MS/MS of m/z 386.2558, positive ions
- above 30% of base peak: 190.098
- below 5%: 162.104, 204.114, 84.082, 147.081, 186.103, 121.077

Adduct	[M+H]+
Neutral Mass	385.2478
Formula	C21H31N5O2
Smiles	Cc1nn(C)c2[nH]c(=O)c(CCC(=O)N3CCC(CN4CCCC4)C3)c(C)c12
Instrument	Bruker timsTOF Pro 2
Collision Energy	60 eV
Ccs	196.1
